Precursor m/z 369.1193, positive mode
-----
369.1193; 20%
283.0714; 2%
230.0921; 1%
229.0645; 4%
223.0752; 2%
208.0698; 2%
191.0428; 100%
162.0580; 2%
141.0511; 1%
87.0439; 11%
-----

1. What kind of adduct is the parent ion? [M+H]+
2. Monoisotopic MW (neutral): 368.1130
3. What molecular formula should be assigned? C13H19F3N4O3S
4. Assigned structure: Cc1nn(CC(F)(F)F)cc1C(=O)N1CCCC(CS(N)(=O)=O)C1
5. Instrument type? Orbitrap ID-X
6. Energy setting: 20% (normalized)
